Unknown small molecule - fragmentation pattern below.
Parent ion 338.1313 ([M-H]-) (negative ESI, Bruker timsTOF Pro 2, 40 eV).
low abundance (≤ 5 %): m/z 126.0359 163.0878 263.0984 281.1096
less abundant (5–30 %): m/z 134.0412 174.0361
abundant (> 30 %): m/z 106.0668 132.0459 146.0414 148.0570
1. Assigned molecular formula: C19H18FN3O2
2. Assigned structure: CNC(=O)Cc1ccccc1NC(=O)Cc1c[nH]c2cc(F)ccc12
